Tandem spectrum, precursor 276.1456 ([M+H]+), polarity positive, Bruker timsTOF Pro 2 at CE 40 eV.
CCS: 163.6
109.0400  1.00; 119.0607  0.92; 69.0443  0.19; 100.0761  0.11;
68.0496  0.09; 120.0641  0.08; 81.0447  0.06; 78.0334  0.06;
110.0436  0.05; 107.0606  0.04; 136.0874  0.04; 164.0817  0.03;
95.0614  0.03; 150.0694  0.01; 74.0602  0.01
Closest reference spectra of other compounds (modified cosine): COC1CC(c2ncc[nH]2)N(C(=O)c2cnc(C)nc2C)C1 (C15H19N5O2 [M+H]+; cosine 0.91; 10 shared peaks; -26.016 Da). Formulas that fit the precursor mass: C13H17N5O2 (+0.4 ppm), C8H18ClN9 (+3.5 ppm), C10H18FN5O3 (-3.8 ppm), C11H16F3N5 (+9.2 ppm); 12 CHNOPSFCl formulas within 10 ppm. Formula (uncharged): C13H17N5O2. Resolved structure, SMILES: COC1CC(c2ncc[nH]2)N(C(=O)c2c[nH]c(C)n2)C1.
